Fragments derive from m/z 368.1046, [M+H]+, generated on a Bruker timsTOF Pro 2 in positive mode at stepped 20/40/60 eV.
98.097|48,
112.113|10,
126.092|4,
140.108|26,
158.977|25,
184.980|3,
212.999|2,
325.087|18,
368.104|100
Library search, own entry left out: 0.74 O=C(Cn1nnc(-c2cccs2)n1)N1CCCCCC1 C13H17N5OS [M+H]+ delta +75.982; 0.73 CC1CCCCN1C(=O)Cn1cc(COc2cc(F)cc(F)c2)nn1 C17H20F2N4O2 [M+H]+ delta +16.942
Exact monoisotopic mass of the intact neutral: 367.0967
What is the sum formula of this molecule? C16H19Cl2N5O
Top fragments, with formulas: 158.977 C7H5Cl2+, 140.108 C8H14NO+, 126.092 C7H12NO+, 112.113 C7H14N+, 98.097 C6H12N+
Putative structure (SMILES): CC1CCCCN1C(=O)Cn1nnc(Cc2ccc(Cl)c(Cl)c2)n1
